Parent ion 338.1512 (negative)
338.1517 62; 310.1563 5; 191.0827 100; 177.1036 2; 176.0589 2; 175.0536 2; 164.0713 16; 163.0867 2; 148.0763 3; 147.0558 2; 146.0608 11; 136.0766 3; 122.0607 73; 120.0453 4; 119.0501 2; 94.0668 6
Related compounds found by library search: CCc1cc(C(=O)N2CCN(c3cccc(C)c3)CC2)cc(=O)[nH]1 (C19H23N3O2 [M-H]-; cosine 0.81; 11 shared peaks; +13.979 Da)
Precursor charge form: [M-H]-
Which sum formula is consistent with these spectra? C19H21N3O3
Losses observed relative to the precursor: CO (carbon monoxide) to 310.1563
Suggested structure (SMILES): CCc1cc(C(=O)N2CCN(C(=O)c3ccccc3)CC2)cc(=O)[nH]1
Instrument: Bruker timsTOF Pro 2
Energy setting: 40 eV
CCS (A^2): 194.2
